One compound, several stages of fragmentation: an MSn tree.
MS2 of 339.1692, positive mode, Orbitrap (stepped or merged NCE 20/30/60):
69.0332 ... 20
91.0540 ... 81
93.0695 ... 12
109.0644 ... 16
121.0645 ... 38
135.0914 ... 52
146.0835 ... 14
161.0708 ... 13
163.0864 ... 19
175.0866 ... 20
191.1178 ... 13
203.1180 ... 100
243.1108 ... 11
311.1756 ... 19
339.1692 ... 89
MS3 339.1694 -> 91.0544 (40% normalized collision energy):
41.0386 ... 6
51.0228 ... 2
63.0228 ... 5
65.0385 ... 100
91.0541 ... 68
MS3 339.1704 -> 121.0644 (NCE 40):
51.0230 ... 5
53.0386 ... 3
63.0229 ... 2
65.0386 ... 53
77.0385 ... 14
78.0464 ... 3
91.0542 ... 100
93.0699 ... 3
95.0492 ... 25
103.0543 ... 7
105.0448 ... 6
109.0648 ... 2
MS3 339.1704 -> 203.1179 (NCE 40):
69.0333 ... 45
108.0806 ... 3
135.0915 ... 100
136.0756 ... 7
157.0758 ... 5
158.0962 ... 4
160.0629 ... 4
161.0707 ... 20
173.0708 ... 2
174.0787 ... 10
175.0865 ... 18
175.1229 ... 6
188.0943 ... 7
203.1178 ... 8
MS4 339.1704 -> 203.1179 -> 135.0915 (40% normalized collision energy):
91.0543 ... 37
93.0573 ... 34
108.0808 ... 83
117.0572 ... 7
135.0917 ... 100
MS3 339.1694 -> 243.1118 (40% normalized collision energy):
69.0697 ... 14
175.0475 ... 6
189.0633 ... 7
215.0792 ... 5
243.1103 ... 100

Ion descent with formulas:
C20H23N2O3+ -(C13H16N2O3)-> C7H7+
C20H23N2O3+ -(C12H14N2O2)-> C8H9O+
C20H23N2O3+ -(C8H8O2)-> C12H15N2O+ -(C4H4O)-> C8H11N2+
{"adduct": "[M+H]+", "formula": "C20H22N2O3", "smiles": "Cc1cccc(OCC(=O)Nc2cccc(NC(=O)C3CC3)c2C)c1"}
